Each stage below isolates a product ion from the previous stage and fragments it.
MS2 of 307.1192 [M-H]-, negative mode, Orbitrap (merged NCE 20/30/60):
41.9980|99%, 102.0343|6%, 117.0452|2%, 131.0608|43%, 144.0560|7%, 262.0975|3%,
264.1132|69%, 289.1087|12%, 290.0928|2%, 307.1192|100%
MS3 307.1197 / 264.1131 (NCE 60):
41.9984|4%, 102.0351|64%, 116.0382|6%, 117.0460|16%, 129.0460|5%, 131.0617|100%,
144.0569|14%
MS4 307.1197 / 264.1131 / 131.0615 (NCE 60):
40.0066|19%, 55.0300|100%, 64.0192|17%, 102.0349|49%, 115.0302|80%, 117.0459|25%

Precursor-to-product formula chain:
C17H15N4O2-, minus CHNO gives C16H14N3O-, minus C8H7NO gives C8H7N2-
1. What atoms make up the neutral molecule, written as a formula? C17H16N4O2
2. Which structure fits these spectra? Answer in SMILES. NC(=O)Cn1c(CNC(=O)c2ccccc2)nc2ccccc21
